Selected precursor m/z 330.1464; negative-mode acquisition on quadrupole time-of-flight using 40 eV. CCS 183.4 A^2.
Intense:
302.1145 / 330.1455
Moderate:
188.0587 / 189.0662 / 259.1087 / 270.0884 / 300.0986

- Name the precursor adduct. [M-H]-
- Theoretical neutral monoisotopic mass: 331.1532
- Give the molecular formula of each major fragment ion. 302.1145 C15H16N3O4-, 270.0884 C14H12N3O3-, 259.1087 C14H15N2O3-, 189.0662 C10H9N2O2-, 188.0587 C10H8N2O2-
- What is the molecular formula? C17H21N3O4
- What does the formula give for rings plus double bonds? 9
- Which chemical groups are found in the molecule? amide; benzene ring; morpholine; pyrimidine
- Compound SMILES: CCC1COCCN1C(=O)c1ccc2c(=O)n(CC)c(=O)[nH]c2c1
